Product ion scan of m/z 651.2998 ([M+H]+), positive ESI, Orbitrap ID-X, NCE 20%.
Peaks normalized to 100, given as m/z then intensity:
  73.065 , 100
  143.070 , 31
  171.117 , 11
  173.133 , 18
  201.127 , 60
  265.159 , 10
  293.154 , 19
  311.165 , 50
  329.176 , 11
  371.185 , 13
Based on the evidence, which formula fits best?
C33H46O13
Interpret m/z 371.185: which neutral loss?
C11H20O8
Chemical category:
Organic acids and derivatives > Carboxylic acids and derivatives > Pentacarboxylic acids and derivatives
Anyone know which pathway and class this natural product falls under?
Terpenoids > Diterpenoids > Colensane and Clerodane diterpenoids
Functional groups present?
ester; epoxide
Propose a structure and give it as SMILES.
CCC(C)(OC(C)=O)C(=O)OC1C(OC(C)=O)CC2C(C)(C3CC4C=COC4O3)C(C)CC(OC(C)=O)C2(COC(C)=O)C12CO2
Known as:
Clerodendrin b acetate
Which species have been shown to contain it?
Volkameria inermis
